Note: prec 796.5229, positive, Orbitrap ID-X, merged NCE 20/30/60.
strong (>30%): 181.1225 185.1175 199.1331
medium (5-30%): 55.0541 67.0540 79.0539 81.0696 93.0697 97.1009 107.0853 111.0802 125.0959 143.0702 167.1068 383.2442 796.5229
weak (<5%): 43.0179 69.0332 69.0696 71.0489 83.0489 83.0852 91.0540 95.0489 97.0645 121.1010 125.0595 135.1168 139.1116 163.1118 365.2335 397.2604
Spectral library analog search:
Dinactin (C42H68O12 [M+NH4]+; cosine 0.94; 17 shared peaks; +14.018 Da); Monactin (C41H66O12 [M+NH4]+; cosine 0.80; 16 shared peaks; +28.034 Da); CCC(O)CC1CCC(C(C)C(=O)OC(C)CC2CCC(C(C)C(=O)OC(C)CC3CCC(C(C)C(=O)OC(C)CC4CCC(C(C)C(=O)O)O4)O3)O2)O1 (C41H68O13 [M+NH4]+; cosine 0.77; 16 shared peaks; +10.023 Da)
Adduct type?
[M+NH4]+
MONOISOTOPIC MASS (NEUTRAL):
778.4867
Formula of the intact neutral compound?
C43H70O12
Sum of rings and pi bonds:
9
From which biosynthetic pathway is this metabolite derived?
Polyketides > Polyethers
Which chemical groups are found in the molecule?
lactone
Suggested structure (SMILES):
CCC1CC2CCC(O2)C(C)C(=O)OC(CC)CC2CCC(O2)C(C)C(=O)OC(CC)CC2CCC(O2)C(C)C(=O)OC(C)CC2CCC(O2)C(C)C(=O)O1
Library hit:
Trinactin
List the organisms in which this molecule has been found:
Streptomyces griseus, Streptomyces globisporus, Streptomyces araujoniae
